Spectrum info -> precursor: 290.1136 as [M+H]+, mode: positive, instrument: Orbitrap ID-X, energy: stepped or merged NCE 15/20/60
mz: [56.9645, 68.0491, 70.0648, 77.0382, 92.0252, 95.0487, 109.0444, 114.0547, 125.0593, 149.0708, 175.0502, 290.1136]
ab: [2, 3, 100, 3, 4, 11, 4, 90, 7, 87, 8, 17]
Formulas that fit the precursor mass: C14H15N3O4 (+0.2 ppm), C11H19ClF3NO2 (+2.4 ppm), C9H18F3N3O2S (-3.0 ppm), C9H16ClN7O2 (+3.2 ppm); 16 CHNOPSFCl formulas within 5 ppm. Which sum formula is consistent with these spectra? C14H15N3O4. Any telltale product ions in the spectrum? 77.0382 = phenyl, 70.0648 = pyrrolinium (proline/pyrrolidine immonium). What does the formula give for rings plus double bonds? 9. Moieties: carboxylic acid; methoxy; benzene ring; pyrrolidine. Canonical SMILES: COc1cccc(-c2noc(N3CCCC3C(=O)O)n2)c1.
